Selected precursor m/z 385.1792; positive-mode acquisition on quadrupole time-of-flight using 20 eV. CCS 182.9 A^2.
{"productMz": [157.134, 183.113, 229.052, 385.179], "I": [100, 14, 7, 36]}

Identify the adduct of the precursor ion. [M+H]+
Anyone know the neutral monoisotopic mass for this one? 384.1710
Chemical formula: C19H21FN6O2
In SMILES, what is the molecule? CN1CCOC2CCN(C(=O)Nc3ccn(-c4cccc(F)c4C#N)n3)CC21
Common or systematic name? N-[1-(2-cyano-3-fluorophenyl)-1H-pyrazol-3-yl]-4-methyl-octahydro-2H-pyrido[4,3-b][1,4]oxazine-6-carboxamide
